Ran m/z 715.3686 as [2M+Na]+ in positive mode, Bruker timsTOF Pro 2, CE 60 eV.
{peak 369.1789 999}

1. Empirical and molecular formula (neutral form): C19H26N2O4
